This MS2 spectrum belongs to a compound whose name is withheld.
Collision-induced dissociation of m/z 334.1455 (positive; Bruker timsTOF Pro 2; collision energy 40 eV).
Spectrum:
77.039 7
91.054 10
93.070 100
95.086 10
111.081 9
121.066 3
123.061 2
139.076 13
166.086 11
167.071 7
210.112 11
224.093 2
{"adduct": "[M+H]+", "neutral_mass": "333.1376", "precursor_ion": "C18H21FNO4+", "formula": "C18H20FNO4", "smiles": "O=C(O)C12CCC(C(=O)N3CCOc4cccc(F)c4C3)(CC1)C2"}
